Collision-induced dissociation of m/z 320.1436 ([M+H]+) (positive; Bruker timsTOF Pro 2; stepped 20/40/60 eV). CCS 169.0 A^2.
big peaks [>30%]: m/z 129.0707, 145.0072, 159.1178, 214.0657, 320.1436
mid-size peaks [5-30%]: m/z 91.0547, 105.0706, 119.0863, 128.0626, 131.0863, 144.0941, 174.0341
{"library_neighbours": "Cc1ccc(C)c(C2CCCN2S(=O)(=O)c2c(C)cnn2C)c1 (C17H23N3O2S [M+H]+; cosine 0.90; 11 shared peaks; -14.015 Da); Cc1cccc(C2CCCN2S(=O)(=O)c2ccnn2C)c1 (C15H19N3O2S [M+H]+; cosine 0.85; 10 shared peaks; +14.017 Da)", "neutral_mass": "319.1354", "candidate_formulas": "C16H21N3O2S (+2.7 ppm), C13H20ClF2N5 (-3.8 ppm), C8H17F4N7O2 (-5.2 ppm); 43 CHNOPSFCl formulas within 10 ppm", "formula": "C16H21N3O2S", "fragments": "159.1178 C12H15+, 145.0072 C4H5N2O2S+, 129.0707 C10H9+", "diagnostic_ions": "91.0547 = benzyl/tropylium", "smiles": "Cc1cccc(C2CCCN2S(=O)(=O)c2ccnn2C)c1C"}
